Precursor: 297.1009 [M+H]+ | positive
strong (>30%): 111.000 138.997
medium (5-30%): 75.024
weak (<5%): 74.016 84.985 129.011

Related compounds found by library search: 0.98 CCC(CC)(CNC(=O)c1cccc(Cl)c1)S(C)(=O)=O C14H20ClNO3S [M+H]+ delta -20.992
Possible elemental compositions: C11H20O7S (+2.2 ppm), C14H17ClN2O3 (+2.9 ppm), C9H15ClF2N6O (-9.4 ppm); 42 CHNOPSFCl formulas within 10 ppm
Molecular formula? C14H17ClN2O3
Canonical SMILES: O=C(c1cccc(Cl)c1)N1CCCN(CC(=O)O)CC1
Assigned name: 2-[4-(3-chlorobenzoyl)-1,4-diazepan-1-yl]acetic acid
Instrument: Bruker timsTOF Pro 2
Energy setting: 60 eV
Collision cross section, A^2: 168.7
